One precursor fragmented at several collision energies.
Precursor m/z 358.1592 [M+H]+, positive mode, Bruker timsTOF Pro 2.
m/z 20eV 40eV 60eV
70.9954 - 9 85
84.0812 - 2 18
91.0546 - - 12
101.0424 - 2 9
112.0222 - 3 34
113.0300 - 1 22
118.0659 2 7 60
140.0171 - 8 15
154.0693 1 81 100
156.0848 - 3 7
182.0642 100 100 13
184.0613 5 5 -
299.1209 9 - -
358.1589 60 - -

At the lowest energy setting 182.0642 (C9H12NOS+) is the base peak; at the highest, 154.0693 (C8H12NS+) is.
MS2 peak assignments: 182.0642 C9H12NOS+, 154.0693 C8H12NS+, 140.0171 C6H6NOS+, 118.0659 C8H8N+, 113.0300 C5H7NS+, 112.0222 C5H6NS+, 91.0546 C7H7+
Give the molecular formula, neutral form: C19H23N3O2S
Molecular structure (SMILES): CNC(=O)C1Cc2ccccc2N1C(=O)c1sc(CC(C)C)nc1C
